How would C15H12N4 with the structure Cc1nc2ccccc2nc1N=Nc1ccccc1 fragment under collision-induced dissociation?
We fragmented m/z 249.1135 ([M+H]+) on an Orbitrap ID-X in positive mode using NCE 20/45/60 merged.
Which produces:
249.114;1000 = C15H13N4+
95.049;475
146.071;384
119.060;351
129.044;152 = C8H5N2+
104.049;134
105.044;117 = C6H5N2+
232.087;82 = C15H10N3+
77.038;77 = C6H5+
144.068;67 = C9H8N2+
117.057;60
132.055;59
80.049;55
130.040;45
